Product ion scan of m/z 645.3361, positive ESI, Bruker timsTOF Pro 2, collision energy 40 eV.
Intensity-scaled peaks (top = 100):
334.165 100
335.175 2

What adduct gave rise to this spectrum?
[2M+Na]+
Empirical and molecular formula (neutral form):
C17H21N5O
